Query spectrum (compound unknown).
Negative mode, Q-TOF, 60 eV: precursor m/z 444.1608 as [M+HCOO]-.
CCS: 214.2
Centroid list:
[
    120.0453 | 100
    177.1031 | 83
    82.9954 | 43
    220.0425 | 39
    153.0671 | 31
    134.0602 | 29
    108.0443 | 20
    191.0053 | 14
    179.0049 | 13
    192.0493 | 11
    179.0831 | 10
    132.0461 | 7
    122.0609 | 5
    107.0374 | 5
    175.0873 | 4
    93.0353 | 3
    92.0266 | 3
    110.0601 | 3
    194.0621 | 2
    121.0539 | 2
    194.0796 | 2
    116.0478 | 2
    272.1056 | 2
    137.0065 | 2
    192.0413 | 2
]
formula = C21H25N3O3S
rdbe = 11
groups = amide, phenol, aniline nitrogen, benzene ring, piperidine, piperazine, thiophene
smiles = O=C(C1CCCCN1C(=O)c1cccs1)N1CCN(c2cccc(O)c2)CC1
